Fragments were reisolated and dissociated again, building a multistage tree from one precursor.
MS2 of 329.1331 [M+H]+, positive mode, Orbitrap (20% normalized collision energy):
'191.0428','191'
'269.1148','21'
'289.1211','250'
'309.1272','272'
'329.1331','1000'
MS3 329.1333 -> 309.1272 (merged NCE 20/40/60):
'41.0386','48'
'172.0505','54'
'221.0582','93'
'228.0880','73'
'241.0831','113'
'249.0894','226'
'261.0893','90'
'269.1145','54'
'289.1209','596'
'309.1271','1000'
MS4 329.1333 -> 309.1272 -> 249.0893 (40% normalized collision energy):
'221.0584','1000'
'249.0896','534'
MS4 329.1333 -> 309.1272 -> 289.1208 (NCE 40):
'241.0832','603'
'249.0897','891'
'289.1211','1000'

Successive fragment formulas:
C13H16F3N6O+ -(FH)-> C13H15F2N6O+ -(C3H5F)-> C10H10FN6O+
C13H16F3N6O+ -(FH)-> C13H15F2N6O+ -(FH)-> C13H14FN6O+
Q: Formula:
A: C13H15F3N6O
Q: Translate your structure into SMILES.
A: CCn1cc(C(=O)Nc2nnc(C)n2C2CC2)c(C(F)(F)F)n1
Q: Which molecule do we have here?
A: N-(4-cyclopropyl-5-methyl-4H-1,2,4-triazol-3-yl)-1-ethyl-3-(trifluoromethyl)-1H-pyrazole-4-carboxamide
